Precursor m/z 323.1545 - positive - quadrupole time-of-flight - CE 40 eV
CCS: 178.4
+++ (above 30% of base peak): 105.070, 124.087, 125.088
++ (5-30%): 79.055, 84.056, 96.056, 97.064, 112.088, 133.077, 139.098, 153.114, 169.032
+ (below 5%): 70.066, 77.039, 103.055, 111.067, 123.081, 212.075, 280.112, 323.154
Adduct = [M+H]+
Formula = C15H22N4O2S
Smiles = CCn1c(C)nnc1CN(C)S(=O)(=O)c1ccc(C)c(C)c1
